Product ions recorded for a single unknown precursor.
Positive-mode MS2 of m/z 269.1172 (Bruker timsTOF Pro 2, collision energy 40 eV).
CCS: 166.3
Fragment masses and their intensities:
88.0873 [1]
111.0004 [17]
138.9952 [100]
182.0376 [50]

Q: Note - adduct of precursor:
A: [M+H]+
Q: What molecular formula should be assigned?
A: C12H17ClN4O
Q: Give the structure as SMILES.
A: CCNC(N)=NCCNC(=O)c1ccc(Cl)cc1
Q: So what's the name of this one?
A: N-(2-{[amino(ethylamino)methylidene]amino}ethyl)-4-chlorobenzamide
